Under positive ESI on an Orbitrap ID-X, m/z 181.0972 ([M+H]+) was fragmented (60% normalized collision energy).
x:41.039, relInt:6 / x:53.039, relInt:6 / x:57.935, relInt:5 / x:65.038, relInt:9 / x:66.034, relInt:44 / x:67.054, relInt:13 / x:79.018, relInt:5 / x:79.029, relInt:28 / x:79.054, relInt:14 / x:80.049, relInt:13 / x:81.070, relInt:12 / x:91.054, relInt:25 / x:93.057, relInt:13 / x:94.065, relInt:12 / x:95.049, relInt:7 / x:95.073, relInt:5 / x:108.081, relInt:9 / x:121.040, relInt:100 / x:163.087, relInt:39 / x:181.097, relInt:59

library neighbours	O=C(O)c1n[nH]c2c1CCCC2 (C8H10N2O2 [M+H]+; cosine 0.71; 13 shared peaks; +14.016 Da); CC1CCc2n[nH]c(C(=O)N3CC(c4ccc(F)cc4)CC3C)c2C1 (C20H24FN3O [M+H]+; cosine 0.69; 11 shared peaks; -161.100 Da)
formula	C9H12N2O2
smiles	CC1CCc2[nH]nc(C(=O)O)c2C1
